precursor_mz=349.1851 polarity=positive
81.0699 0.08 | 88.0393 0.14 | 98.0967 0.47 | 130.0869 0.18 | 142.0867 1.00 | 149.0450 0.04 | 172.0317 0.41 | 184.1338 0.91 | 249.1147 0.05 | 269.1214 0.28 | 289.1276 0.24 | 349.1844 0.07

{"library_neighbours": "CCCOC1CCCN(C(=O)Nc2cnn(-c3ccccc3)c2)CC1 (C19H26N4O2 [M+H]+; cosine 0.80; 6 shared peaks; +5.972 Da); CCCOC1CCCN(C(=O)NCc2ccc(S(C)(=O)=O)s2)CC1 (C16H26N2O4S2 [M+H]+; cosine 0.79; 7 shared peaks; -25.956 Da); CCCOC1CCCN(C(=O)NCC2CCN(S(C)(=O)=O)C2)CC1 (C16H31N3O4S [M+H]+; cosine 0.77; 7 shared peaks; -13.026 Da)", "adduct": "[M+H]+", "formula": "C15H23F3N4O2", "fragments": "289.1276 C12H16F3N4O+, 184.1338 C10H18NO2+, 172.0317 C6H4F2N3O+, 142.0867 C7H12NO2+, 98.0967 C6H12N+", "smiles": "CCCOC1CCCN(C(=O)Nc2cn(C)nc2C(F)(F)F)CC1", "instrument": "Bruker timsTOF Pro 2", "collision_energy": "stepped 20/40/60 eV", "ccs": "175.5"}
